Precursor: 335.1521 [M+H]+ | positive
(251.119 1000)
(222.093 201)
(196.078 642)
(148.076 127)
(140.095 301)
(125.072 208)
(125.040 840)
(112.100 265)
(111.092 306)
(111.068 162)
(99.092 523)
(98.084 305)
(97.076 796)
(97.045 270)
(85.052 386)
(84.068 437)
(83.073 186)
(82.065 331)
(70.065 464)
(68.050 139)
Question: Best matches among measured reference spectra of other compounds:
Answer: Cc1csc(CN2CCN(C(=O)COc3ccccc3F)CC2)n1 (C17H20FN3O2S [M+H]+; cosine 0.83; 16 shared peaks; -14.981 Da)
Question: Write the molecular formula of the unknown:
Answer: C16H19FN4O3
Question: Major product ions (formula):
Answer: 251.119 C13H16FN2O2+, 196.078 C10H11FNO2+, 125.040 C7H6FO+, 99.092 C5H11N2+, 97.076 C5H9N2+
Question: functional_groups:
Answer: amide, tertiary amine, benzene ring, piperazine, aryl fluoride
Question: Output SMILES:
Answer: Cc1nc(CN2CCN(C(=O)COc3ccccc3F)CC2)no1
Question: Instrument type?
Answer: Bruker timsTOF Pro 2
Question: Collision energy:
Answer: 40 eV
Question: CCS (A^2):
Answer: 178.6
